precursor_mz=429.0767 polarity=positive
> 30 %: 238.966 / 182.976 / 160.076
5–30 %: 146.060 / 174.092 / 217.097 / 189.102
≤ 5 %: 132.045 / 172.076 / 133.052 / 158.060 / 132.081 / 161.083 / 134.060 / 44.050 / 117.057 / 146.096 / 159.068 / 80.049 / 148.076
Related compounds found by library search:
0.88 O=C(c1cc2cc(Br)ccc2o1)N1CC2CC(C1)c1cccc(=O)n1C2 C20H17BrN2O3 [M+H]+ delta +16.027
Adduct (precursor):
[M+H]+
Possible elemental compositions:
C22H18Cl2N2O3 (-0.1 ppm), C10H14F6N6O4S (-1.7 ppm), C16H19Cl2N6O2P (+2.4 ppm), C16H22ClFO8S (-3.2 ppm), C12H17N10O2PS2 (-4.8 ppm); 150 CHNOPSFCl formulas within 5 ppm
What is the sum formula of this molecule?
C22H18Cl2N2O3
Into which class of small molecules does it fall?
Alkaloids and derivatives > Lupin alkaloids > Cytisine and derivatives
Groups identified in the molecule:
amide, benzene ring, pyridine, piperidine, furan, aryl chloride
Structure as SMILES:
O=C(c1ccc(-c2c(Cl)cccc2Cl)o1)N1CC2CC(C1)c1cccc(=O)n1C2
Which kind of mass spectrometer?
Orbitrap ID-X
Which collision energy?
NCE 60
